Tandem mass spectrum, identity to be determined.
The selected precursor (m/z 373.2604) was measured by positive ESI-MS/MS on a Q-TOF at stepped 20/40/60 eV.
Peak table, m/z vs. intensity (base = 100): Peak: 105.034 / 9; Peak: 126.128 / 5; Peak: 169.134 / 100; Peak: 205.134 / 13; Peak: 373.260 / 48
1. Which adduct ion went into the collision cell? [M+H]+
2. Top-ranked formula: C21H32N4O2
3. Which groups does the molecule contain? amide, tertiary amine, urea, benzene ring, piperidine
4. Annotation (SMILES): CN1CCC(CCNC(=O)N2CCC(NC(=O)c3ccccc3)CC2)CC1
5. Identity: 4-benzamido-N-[2-(1-methylpiperidin-4-yl)ethyl]piperidine-1-carboxamide
